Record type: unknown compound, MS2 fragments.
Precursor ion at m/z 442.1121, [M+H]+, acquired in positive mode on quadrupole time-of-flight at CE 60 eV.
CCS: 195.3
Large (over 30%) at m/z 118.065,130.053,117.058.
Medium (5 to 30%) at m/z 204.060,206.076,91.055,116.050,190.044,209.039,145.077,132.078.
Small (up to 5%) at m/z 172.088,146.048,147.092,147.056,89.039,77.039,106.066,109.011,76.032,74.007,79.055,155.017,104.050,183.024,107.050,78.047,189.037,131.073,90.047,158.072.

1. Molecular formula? C19H19N7O2S2
2. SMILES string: Cc1ccccc1-c1nnc(SCc2nnnn2-c2ccc(S(C)(=O)=O)cc2)n1C
